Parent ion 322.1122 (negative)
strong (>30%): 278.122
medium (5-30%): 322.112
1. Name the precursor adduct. [M-H]-
2. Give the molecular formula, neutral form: C16H21NO4S
3. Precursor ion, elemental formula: C16H20NO4S-
4. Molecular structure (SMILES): O=C(O)CC1CCCCN1S(=O)(=O)c1ccc2c(c1)CCC2
5. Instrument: Orbitrap ID-X
6. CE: NCE 20%
